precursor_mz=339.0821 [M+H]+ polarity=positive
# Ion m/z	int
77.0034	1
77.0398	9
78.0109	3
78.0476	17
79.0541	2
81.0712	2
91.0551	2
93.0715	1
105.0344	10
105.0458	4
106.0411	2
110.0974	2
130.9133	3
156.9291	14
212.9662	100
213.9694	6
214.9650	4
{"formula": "C14H19BrN4O", "precursor_ion": "C14H20BrN4O+", "fragments": "212.9662 C7H6BrN2O+; 105.0344 C7H5O+; 78.0476 C6H6+", "smiles": "NC1CN(C(=O)c2nn3c(c2Br)CCC3)CC12CCC2", "instrument": "Bruker timsTOF Pro 2", "collision_energy": "60 eV", "ccs": "169.7"}
